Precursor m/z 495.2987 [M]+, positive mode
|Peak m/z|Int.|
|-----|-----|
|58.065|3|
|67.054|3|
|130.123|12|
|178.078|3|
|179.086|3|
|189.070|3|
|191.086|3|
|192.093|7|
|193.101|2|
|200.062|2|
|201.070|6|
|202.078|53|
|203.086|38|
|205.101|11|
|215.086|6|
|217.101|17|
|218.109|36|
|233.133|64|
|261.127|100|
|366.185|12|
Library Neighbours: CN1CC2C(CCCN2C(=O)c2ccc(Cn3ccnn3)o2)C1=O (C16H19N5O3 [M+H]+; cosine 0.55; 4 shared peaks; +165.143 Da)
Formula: C33H39N2O2+
Precursor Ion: C33H39N2O2+
Groups: amide; quaternary ammonium; benzene ring
Smiles: Cc1ccc(-c2ccc3c(c2)C=C(C(=O)Nc2ccc(C[N+](C)(C)C4CCOCC4)cc2)CCC3)cc1
Instrument: Orbitrap ID-X, MSn scans merged into one pseudo-MS2
Collision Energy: stepped or merged NCE 15/20/40/60
